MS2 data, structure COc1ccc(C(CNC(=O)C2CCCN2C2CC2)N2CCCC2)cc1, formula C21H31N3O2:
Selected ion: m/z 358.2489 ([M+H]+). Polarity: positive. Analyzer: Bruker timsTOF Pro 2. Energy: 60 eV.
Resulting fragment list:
mz | I(rel) | label
--- | --- | ---
110.0968 | 100.0 | C7H12N+
121.0651 | 7.5 | C8H9O+
108.0812 | 4.6 | C7H10N+
135.0806 | 4.0 | C9H11O+
105.0702 | 3.3 | C8H9+
70.0654 | 3.3 | C4H8N+
134.0730 | 3.1 | 
158.0716 | 3.0 | 
68.0496 | 2.8 | C4H6N+
148.0760 | 2.6 | C9H10NO+
133.0531 | 2.5 | C8H7NO+
160.0769 | 2.4 | C10H10NO+
